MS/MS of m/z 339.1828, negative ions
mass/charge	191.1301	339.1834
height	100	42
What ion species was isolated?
[M-H]-
Suggest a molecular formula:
C19H24N4O2
What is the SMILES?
n1c(C2CCN(C(=O)Cc3ccc(OC)cc3)CC2)n[nH]c1C1CC1
Which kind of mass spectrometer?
Bruker timsTOF Pro 2
CE:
20 eV
CCS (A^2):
191.8
